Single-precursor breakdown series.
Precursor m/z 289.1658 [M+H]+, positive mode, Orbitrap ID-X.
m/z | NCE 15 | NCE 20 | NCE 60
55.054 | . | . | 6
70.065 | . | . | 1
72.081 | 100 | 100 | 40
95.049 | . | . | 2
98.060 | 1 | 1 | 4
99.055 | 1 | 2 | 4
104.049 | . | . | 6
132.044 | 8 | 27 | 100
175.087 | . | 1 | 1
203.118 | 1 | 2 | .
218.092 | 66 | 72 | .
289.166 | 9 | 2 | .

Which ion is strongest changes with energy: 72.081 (C4H10N+) at the low end, 132.044 (C8H6NO+) at the high end.
1. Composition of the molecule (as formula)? C15H20N4O2
2. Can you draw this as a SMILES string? O=C1NCCN1Cc1ccccc1NC(=O)N1CCCC1
